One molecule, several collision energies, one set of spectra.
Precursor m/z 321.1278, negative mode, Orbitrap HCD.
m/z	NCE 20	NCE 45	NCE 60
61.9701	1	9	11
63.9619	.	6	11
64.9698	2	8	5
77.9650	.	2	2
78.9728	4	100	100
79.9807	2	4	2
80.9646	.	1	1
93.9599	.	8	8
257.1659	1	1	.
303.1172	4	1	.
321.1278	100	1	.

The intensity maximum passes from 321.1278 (C16H21N2O3S-) at low energy to 78.9728 (HNO2S-) at high energy.
Adduct	[M-H]-
Fragments	78.9728 HNO2S-, 63.9619 O2S-, 61.9701 NOS-
Formula	C16H22N2O3S
Smiles	NS(=O)(=O)Cc1cccc(C(=O)NC2CC23CCCCC3)c1
